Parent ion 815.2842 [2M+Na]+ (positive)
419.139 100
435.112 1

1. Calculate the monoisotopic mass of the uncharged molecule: 396.1485
2. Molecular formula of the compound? C22H21FN2O4
3. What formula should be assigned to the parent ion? C44H42F2N4NaO8+
4. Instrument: Bruker timsTOF Pro 2
5. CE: 40 eV
6. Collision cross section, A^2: 277.3
